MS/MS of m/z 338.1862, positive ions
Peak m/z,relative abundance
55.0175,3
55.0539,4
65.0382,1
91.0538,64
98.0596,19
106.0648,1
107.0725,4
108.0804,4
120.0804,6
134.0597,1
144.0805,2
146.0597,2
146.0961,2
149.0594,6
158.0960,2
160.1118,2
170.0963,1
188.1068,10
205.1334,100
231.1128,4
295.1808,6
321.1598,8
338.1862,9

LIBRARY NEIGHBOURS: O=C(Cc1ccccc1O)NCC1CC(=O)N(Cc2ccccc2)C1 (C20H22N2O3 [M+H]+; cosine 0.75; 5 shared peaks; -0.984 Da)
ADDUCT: [M+H]+
NEUTRAL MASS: 337.1790
FORMULA: C20H23N3O2
FRAGMENTS: 321.1598 C20H21N2O2+; 295.1808 C19H23N2O+; 205.1334 C12H17N2O+; 188.1068 C12H14NO+; 120.0804 C8H10N+; 107.0725 C7H9N+; 98.0596 C5H8NO+; 91.0538 C7H7+
DIAGNOSTIC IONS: 91.0538 = benzyl/tropylium
GROUPS: lactam; urea; benzene ring
SMILES: Cc1ccc(N2CC(CNC(=O)NCc3ccccc3)CC2=O)cc1
INSTRUMENT: Orbitrap ID-X
COLLISION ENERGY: stepped or merged NCE 20/30/60
